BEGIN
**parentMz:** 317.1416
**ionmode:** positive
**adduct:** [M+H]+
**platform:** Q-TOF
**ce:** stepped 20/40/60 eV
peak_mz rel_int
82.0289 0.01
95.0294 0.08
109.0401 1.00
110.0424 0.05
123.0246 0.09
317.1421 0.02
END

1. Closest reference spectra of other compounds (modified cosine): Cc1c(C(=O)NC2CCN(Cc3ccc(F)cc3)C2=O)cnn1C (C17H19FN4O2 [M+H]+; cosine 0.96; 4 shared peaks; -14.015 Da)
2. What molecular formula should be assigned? C16H17FN4O2
3. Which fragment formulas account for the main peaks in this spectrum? 123.0246 C7H4FO+, 109.0401 C5H5N2O+, 95.0294 C6H4F+
4. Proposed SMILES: Cn1cc(C(=O)N2CCN(C(=O)c3cccc(F)c3)CC2)cn1
